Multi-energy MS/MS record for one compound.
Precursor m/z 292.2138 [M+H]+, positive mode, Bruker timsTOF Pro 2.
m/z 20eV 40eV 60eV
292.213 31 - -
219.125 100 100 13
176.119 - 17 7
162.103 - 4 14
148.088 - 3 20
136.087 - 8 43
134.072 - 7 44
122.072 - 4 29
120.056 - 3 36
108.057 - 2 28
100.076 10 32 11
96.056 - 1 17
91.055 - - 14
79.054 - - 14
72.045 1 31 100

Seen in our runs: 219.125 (C11H15N4O+) tops the low-energy scan, 72.045 (C3H6NO+) tops the high-energy scan.
Question: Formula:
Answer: C15H25N5O
Question: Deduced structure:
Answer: CCN(CC)C(=O)N1CCCC(c2nncn2C2CC2)C1
